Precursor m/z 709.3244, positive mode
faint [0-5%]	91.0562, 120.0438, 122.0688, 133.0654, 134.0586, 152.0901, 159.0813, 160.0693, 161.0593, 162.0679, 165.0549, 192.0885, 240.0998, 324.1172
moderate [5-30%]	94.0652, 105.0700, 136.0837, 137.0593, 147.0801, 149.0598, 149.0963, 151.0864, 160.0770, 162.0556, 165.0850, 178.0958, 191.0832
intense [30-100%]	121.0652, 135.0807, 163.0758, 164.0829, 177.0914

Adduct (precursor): [2M+H]+. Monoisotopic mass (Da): 354.1580. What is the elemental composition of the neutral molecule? C20H22N2O4. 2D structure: C=CCc1cc(OC)ccc1OCC(=O)Nc1cccc(C(=O)NC)c1. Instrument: Bruker timsTOF Pro 2. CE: 60 eV. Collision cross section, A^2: 264.5.
